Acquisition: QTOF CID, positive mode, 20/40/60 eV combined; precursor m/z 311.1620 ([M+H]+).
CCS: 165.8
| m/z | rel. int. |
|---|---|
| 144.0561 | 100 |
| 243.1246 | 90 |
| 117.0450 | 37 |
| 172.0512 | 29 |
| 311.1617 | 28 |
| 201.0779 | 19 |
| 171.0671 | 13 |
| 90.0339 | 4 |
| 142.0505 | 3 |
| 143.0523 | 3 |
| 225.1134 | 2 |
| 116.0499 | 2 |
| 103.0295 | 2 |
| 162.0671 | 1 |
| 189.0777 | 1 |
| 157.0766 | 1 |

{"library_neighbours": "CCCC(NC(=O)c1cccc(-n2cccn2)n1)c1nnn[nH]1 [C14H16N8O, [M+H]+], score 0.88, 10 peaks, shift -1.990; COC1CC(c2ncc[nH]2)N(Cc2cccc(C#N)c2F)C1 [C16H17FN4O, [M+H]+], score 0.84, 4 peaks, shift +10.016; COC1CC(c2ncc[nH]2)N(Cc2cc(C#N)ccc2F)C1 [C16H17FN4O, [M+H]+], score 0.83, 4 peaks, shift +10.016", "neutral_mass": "310.1542", "formula": "C16H18N6O", "fragments": "243.1246 C13H15N4O+; 144.0561 C8H6N3+; 117.0450 C7H5N2+", "smiles": "CC(CNC(=O)c1cccc(-n2cccn2)n1)Cn1ccnc1"}
